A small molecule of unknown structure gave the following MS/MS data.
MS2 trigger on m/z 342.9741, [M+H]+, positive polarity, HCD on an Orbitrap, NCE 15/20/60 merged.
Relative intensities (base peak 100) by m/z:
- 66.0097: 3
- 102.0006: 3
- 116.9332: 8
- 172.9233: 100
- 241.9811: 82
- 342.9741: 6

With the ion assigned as [M+H]+, the free molecule has mass 342.9741 - 1.0073 = 341.9668.
Allowing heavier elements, C12H11BrN2O3S fits at -1.6 ppm (RDBE 8).
Fragment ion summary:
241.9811 C9H9BrNO2+, loss of C3H3NOS
172.9233 C5H2BrO2+, loss of C7H10N2OS
116.9332 C3H2Br+, loss of C9H10N2O3S
102.0006 C3H4NOS+, loss of C9H8BrNO2
Confirmed: O=C(c1ccc(Br)o1)N1CCC(Oc2nccs2)C1 (C12H11BrN2O3S).
